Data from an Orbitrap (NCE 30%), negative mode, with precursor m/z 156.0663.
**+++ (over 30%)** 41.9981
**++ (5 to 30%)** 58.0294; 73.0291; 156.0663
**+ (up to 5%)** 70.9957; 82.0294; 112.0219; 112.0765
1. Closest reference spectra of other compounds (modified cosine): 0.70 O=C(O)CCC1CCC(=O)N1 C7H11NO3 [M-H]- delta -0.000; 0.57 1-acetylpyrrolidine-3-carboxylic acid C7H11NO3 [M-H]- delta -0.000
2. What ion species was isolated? [M-H]-
3. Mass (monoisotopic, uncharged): 157.0739
4. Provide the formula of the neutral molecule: C7H11NO3
5. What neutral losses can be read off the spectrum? CO2 (carbon dioxide) to 112.0765
6. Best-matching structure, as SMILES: CC(C(=O)O)C1CCC(=O)N1
7. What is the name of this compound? 2-(5-oxopyrrolidin-2-yl)propanoic acid
